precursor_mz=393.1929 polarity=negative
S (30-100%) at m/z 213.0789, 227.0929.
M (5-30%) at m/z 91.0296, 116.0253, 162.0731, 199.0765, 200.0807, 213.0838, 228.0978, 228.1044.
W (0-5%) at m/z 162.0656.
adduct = [M-H]-
candidate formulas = C22H26N4O3 (-0.8 ppm), C17H26F4N4O2 (+2.5 ppm), C21H31ClN2O3 (-5.4 ppm), C16H30F4O6 (+5.9 ppm), C12H29F3N6O3S (+7.1 ppm); 74 CHNOPSFCl formulas within 10 ppm
formula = C22H26N4O3
fragments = 227.0929 C12H11N4O-; 213.0789 C11H9N4O-; 91.0296 C5H3N2-
groups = methoxy; benzene ring; pyridine; pyrimidine
smiles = c1(-c2ccc(N(C)Cc3cc(OC)c(OC)cc3C)nc2)nc(C)c(C)c(=O)[nH]1
instrument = Bruker timsTOF Pro 2
collision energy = 60 eV
ccs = 211.1
